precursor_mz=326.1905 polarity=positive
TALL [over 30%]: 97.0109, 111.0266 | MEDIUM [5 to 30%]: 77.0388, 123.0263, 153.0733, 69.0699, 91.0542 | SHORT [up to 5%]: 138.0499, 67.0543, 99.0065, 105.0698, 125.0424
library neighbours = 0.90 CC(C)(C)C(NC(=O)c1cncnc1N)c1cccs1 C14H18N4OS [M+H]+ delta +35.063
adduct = [M+H]+
formula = C16H27N3O2S
fragments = 153.0733 C9H13S+, 97.0109 C5H5S+, 69.0699 C5H9+
smiles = CC(C)N(CC(N)=O)CC(=O)NC(c1cccs1)C(C)(C)C
instrument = Bruker timsTOF Pro 2
collision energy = 60 eV
ccs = 181.0
